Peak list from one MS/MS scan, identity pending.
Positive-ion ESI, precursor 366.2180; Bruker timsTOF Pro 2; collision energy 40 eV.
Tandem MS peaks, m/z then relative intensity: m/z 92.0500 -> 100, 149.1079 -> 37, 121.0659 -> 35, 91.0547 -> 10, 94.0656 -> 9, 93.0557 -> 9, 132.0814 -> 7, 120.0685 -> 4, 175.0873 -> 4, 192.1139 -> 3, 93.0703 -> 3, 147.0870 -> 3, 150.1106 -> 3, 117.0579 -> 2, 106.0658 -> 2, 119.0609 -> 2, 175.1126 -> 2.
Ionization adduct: [M+H]+
What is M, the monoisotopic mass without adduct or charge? 365.2103
Deduce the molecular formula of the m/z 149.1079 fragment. C9H13N2+
Loss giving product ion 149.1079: C13H15NO2
Give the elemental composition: C22H27N3O2
What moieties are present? methoxy; urea; benzene ring; pyridine
2D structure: COc1ccccc1C1(CNC(=O)N(Cc2cccnc2)C2CC2)CCC1
